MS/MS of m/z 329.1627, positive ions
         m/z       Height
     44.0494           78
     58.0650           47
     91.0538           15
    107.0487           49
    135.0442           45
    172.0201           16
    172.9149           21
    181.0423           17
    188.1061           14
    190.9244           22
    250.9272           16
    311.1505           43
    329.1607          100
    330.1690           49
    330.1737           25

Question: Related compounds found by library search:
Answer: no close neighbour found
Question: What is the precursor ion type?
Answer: [M]+
Question: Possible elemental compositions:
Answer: C11H25ClFN5O3 (+0.8 ppm), C10H25FN5O4P (+1.3 ppm), C19H23NO4 (+1.6 ppm); 17 CHNOPSFCl formulas within 5 ppm
Question: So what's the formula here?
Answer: C19H23NO4
Question: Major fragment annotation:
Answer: 311.1505 C19H21NO3+; 135.0442 C8H7O2+; 107.0487 C7H7O+; 58.0650 C3H8N+; 44.0494 C2H6N+
Question: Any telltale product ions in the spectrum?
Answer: 107.0487 = hydroxybenzyl; 91.0538 = benzyl/tropylium
Question: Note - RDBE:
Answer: 9
Question: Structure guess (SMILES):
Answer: COC1=CC2C3Cc4ccc(OC)c(O)c4C2(CCN3C)CC1=O
Question: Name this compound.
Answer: Sinomenine
Question: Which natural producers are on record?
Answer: Sinomenium acutum, Stephania cephalantha
Question: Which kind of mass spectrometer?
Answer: Orbitrap ID-X
Question: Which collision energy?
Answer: NCE 20/30/60 merged
